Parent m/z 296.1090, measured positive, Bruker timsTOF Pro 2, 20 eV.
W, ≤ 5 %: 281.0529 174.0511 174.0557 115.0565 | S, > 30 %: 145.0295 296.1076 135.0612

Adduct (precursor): [M+H-H2O]+
Chemical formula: C18H16FNO3
Please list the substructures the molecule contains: amide, alcohol, benzene ring, furan, aryl fluoride
In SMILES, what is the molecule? O=C(NCC(CO)c1ccc(F)cc1)c1coc2ccccc12
Record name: N-[2-(4-fluorophenyl)-3-hydroxypropyl]-1-benzofuran-3-carboxamide
